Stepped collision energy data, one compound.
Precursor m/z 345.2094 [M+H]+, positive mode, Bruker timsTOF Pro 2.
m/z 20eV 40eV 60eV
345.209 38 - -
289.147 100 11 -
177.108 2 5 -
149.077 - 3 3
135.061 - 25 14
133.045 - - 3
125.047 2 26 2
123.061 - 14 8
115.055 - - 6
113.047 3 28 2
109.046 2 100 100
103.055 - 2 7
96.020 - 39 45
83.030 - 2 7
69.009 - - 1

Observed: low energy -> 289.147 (C15H18FN4O+) base peak; high energy -> 109.046 (C7H6F+) base peak.
Fragments	289.147 C15H18FN4O+, 135.061 C9H8F+, 125.047 C4H5N4O+, 123.061 C8H8F+, 109.046 C7H6F+, 96.020 C3H2N3O+
Formula	C19H25FN4O
Smiles	CC1(Cc2ccc(F)cc2)CCCN1C(=O)c1ncn(C(C)(C)C)n1
Name	1-tert-butyl-3-{2-[(4-fluorophenyl)methyl]-2-methylpyrrolidine-1-carbonyl}-1H-1,2,4-triazole
